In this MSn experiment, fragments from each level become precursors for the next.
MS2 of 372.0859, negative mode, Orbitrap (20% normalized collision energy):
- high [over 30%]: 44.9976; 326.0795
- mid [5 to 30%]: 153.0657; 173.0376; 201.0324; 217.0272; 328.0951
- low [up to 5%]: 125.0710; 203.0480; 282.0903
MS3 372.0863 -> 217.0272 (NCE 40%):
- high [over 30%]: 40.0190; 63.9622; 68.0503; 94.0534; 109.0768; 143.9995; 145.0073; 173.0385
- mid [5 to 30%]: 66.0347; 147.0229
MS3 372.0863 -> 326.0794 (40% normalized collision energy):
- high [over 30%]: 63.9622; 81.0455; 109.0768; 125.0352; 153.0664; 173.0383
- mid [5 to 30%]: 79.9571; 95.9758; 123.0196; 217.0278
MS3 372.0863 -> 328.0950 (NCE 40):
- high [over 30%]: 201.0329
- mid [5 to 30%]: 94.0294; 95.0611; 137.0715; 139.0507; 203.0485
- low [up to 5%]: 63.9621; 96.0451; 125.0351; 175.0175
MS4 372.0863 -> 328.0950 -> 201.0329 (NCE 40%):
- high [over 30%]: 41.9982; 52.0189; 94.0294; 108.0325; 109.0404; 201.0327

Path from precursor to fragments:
C14H18N3O7S- -(C7H9NO3)-> C7H9N2O4S-
C14H18N3O7S- -(CH2O2)-> C13H16N3O5S-
C14H18N3O7S- -(CO2)-> C13H18N3O5S- -(C6H9NO2)-> C7H9N2O3S-
adduct: [M+HCOO]-
formula: C13H17N3O5S
smiles: CCN1C=C(C(=O)OCc2c(C)noc2C)C(C)=NS1(=O)=O
name: (3,5-DIMETHYL-4-ISOXAZOLYL)METHYL 2-ETHYL-5-METHYL-2H-1,2,6-THIADIAZINE-4-CARBOXYLATE 1,1-DIOXIDE
